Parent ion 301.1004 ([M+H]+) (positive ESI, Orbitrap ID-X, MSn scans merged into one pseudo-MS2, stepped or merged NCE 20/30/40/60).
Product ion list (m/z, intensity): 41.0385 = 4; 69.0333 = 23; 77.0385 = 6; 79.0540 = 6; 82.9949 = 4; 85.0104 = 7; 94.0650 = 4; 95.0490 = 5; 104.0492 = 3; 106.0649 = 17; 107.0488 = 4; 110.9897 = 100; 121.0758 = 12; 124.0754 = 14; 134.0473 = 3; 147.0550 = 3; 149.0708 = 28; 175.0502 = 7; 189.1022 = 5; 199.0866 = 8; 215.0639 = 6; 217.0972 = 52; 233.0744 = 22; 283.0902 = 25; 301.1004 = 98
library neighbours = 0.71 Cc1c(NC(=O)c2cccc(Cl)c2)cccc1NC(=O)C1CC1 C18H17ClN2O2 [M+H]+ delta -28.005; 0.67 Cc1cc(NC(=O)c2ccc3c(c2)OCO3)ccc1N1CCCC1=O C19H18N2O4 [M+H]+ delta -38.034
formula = C16H16N2O2S
precursor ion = C16H17N2O2S+
neutral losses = H2O (water) to 283.0902
smiles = Cc1c(NC(=O)c2cccs2)cccc1NC(=O)C1CC1
